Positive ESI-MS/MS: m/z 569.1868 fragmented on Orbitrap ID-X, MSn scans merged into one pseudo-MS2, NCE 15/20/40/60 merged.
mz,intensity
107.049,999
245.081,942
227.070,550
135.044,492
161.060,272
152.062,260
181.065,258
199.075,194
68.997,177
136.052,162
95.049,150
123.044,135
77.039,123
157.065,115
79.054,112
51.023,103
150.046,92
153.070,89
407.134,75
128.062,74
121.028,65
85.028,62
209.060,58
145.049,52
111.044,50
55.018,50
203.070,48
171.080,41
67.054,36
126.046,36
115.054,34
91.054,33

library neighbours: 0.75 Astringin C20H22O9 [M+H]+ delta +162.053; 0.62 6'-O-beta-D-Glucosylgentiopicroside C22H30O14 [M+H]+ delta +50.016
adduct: [M+H]+
formula: C26H32O14
precursor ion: C26H33O14+
fragments: 245.081 C14H13O4+; 227.070 C14H11O3+; 161.060 C10H9O2+; 135.044 C8H7O2+; 107.049 C7H7O+
np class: Shikimates and Phenylpropanoids / Stilbenoids
groups: phenol; alcohol; glycoside; benzene ring
smiles: OCC1OC(Oc2cc(O)cc(C=Cc3ccc(OC4OC(CO)C(O)C(O)C4O)cc3O)c2)C(O)C(O)C1O
name: Mulberroside A
main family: Moraceae
